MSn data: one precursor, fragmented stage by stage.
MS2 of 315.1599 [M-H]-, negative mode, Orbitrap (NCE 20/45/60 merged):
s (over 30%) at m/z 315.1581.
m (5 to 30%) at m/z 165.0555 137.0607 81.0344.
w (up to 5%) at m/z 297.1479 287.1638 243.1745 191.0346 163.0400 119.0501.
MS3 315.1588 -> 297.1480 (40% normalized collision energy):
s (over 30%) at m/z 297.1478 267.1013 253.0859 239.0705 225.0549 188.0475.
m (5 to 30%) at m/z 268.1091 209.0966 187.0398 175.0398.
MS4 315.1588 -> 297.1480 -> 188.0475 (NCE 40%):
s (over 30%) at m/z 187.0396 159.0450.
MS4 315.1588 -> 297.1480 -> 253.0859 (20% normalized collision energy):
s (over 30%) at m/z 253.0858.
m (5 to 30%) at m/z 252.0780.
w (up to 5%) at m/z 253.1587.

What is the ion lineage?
C19H23O4- -(H2O)-> C19H21O3- -(C8H13)-> C11H8O3-
C19H23O4- -(H2O)-> C19H21O3- -(C3H8)-> C16H13O3-
Formula: C19H24O4
Class: Carbonyl compounds
Name: 6-[(3E,5E,7S)-5,7-dimethyl-2-oxonona-3,5-dienyl]-2,4-dihydroxy-3-methylbenzaldehyde
Smiles: O=Cc1c(CC(=O)C=CC(C)=CC(C)CC)cc(O)c(C)c1O
